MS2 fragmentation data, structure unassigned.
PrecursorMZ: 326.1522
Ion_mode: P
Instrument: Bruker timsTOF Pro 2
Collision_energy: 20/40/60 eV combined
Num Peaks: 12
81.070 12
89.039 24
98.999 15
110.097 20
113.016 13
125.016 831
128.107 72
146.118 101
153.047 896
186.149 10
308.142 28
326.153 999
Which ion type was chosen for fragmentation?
[M+H]+
What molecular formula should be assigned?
C17H24ClNO3
Best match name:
2-(3-chlorophenyl)-1-[3-(2-hydroxyethyl)-4-(hydroxymethyl)pyrrolidin-1-yl]-2-methylpropan-1-one
Deduced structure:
C1C(CO)C(CCO)CN1C(=O)C(C)(C)c1cccc(Cl)c1
